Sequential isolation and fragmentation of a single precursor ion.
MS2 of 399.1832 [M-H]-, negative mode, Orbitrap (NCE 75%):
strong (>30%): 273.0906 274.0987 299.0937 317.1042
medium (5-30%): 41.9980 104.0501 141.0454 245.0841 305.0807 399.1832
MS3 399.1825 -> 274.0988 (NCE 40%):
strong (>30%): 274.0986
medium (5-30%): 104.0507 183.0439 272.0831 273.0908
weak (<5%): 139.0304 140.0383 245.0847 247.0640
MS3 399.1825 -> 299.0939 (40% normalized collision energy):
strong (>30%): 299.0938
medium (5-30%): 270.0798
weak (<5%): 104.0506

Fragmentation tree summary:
C24H23N4O2- -(C7H11NO)-> C17H12N3O-
C24H23N4O2- -(C6H12O)-> C18H11N4O-
Formula: C24H24N4O2
Smiles: Cc1ccc(-n2[nH]c3c(cnc4ccc(C(=O)NC5CCCCC5)cc43)c2=O)cc1
